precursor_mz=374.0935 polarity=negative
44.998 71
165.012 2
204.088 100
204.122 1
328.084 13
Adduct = [M+HCOO]-
Formula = C15H15N5O2S
Fragments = 204.088 C9H10N5O-
Rdbe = 11
Smiles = Cc1cc(OC2CN(C(=O)Cc3ccsc3)C2)n2ncnc2n1
Instrument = Orbitrap ID-X
Collision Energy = NCE 15%
